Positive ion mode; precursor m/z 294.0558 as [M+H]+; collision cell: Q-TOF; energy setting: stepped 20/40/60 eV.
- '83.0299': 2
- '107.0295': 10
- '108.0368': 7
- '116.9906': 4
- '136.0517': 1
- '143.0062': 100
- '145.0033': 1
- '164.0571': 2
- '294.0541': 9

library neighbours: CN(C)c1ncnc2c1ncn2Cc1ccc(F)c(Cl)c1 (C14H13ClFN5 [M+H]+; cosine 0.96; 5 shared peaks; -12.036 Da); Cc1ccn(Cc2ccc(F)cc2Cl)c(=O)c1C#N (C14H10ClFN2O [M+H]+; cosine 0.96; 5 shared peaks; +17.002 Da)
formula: C12H9ClFN5O
precursor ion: C12H10ClFN5O+
fragments: 143.0062 C7H5ClF+; 108.0368 C7H5F+; 107.0295 C7H4F+
smiles: Cn1ncc2c(=O)n(Cc3c(F)cccc3Cl)nnc21
